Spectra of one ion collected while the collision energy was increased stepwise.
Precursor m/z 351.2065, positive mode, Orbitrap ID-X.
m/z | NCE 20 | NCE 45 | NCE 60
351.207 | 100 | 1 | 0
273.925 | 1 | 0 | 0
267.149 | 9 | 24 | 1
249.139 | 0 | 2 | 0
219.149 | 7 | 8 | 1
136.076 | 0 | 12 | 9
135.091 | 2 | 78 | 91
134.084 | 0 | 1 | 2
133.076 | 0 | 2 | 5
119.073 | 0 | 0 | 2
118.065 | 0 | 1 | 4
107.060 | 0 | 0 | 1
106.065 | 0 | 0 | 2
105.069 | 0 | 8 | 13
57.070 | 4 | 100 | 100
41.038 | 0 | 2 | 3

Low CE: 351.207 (C22H27N2O2+) most intense. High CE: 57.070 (C4H9+) most intense.
{"adduct": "[M+H]+", "fragments": "267.149 C17H19N2O+; 136.076 C8H10NO+; 135.091 C8H11N2+; 105.069 C8H9+; 57.070 C4H9+", "formula": "C22H26N2O2", "smiles": "Cc1cccc(CC(=O)Nc2ccc3c(c2)N(C(=O)C(C)(C)C)CC3)c1"}
